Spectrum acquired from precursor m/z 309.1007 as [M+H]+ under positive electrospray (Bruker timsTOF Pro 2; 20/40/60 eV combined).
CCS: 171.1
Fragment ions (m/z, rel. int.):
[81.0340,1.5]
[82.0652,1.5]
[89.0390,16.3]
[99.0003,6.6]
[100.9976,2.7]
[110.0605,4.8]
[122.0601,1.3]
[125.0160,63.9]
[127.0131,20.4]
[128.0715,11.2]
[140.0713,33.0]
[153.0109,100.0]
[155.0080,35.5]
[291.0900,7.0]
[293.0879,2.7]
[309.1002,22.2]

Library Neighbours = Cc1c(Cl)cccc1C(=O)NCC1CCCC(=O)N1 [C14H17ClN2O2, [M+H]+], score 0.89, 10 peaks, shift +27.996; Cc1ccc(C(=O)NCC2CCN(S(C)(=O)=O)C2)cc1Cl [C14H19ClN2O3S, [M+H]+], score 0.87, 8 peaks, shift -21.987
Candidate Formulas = C10H14F2N4O5 (+0.6 ppm), C10H20ClF3N2OS (-0.9 ppm), C15H17ClN2O3 (+2.1 ppm), C9H19ClF2N2O5 (-5.3 ppm); 55 CHNOPSFCl formulas within 10 ppm
Formula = C15H17ClN2O3
Smiles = Cc1ccc(C(=O)N2CC3(CC(O)CNC3=O)C2)cc1Cl
